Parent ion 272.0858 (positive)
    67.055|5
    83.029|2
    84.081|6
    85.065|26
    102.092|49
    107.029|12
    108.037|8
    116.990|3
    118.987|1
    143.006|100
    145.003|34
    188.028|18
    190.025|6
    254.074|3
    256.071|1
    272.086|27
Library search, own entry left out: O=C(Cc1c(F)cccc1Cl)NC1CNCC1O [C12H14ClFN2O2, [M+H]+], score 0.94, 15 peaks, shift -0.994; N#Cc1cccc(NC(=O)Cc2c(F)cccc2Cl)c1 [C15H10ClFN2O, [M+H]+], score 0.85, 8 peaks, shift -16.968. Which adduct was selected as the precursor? [M+H]+. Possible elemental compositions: C14H13N3OS (+2.2 ppm), C13H15ClFNO2 (+3.6 ppm), C13H18ClNOS (-4.6 ppm), C8H16Cl2FN5 (+6.8 ppm); 27 CHNOPSFCl formulas within 10 ppm. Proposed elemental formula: C13H15ClFNO2. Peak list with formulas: 188.028 C8H8ClFNO+, 143.006 C7H5ClF+, 107.029 C7H4F+, 102.092 C5H12NO+, 85.065 C5H9O+. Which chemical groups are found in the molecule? amide, benzene ring, aryl fluoride, aryl chloride. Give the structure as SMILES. O=C(Cc1c(F)cccc1Cl)NCC1CCCO1. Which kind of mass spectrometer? Bruker timsTOF Pro 2. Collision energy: 20/40/60 eV combined. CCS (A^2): 156.6.
